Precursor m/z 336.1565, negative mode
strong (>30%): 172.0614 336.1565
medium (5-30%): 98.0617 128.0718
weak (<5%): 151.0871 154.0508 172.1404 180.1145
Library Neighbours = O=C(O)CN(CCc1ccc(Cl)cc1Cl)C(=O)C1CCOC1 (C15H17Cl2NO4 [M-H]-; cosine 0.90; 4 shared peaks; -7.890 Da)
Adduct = [M-H]-
Candidate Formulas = C16H23N3O5 (0.0 ppm), C11H23F4N3O4 (+3.9 ppm), C14H22F3N3O3 (+7.3 ppm), C16H23F4NO2 (-8.1 ppm), C15H24N5O2P (-8.9 ppm); 37 CHNOPSFCl formulas within 10 ppm
Formula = C16H23N3O5
Smiles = CCc1n[nH]c(=O)c(CNC(=O)C2CC(C)C(C(=O)O)O2)c1CC
Instrument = Bruker timsTOF Pro 2
Collision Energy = 20/40/60 eV combined
Ccs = 179.9
